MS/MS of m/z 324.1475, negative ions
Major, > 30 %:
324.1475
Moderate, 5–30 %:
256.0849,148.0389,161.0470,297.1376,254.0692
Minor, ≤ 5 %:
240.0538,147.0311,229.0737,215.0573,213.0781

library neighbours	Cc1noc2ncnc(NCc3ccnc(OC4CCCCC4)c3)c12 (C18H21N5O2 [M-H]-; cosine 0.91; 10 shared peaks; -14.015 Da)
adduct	[M-H]-
neutral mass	325.1539
candidate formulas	C9H21ClFN9O (+1.9 ppm), C17H19N5O2 (+2.8 ppm), C17H27NOS2 (+4.2 ppm); 30 CHNOPSFCl formulas within 10 ppm
formula	C17H19N5O2
precursor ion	C17H18N5O2-
fragments	297.1376 C16H17N4O2-, 256.0849 C12H10N5O2-, 254.0692 C12H8N5O2-, 240.0538 C11H6N5O2-, 161.0470 C7H5N4O-
neutral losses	CHN (hydrogen cyanide) to 297.1376
rdbe	11
smiles	Cc1noc2ncnc(NCc3ccnc(OC4CCCC4)c3)c12
instrument	Bruker timsTOF Pro 2
collision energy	stepped 20/40/60 eV
ccs	186.9
